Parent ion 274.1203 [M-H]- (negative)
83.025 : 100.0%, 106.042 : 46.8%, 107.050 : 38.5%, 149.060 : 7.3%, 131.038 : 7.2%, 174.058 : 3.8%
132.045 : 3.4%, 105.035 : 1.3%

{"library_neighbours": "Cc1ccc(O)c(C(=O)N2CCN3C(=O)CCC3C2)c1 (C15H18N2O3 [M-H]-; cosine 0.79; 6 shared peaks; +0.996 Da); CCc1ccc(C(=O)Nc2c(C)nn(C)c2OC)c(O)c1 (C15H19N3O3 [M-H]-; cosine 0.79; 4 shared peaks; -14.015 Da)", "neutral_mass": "275.1270", "candidate_formulas": "C11H18FN3O4 (-2.0 ppm), C14H17N3O3 (+2.1 ppm), C14H20ClF2N (+8.5 ppm); 16 CHNOPSFCl formulas within 10 ppm", "formula": "C14H17N3O3", "fragments": "132.045 C8H6NO-, 131.038 C8H5NO-, 107.050 C7H7O-, 106.042 C5H4N3-, 83.025 C3H3N2O-", "groups": "amide; phenol; benzene ring", "smiles": "Cc1nc(C(C)(C)NC(=O)c2ccc(C)c(O)c2)no1", "instrument": "Bruker timsTOF Pro 2", "collision_energy": "60 eV", "ccs": "174.4"}
